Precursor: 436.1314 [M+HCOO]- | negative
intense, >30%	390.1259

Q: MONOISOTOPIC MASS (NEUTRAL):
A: 391.1332
Q: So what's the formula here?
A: C22H18FN3O3
Q: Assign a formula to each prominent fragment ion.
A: 390.1259 C22H17FN3O3-
Q: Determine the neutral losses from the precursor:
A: CH2O2 (formic acid from the adduct) to 390.1259
Q: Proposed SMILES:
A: NC(=O)c1cccc(Oc2ccc(NC(=O)C3CC3c3ccc(F)cc3)cn2)c1
Q: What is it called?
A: 3-({5-[(1R,2R)-2-(4-fluorophenyl)cyclopropaneamido]pyridin-2-yl}oxy)benzamide
Q: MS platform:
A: Orbitrap ID-X
Q: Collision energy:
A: NCE 20
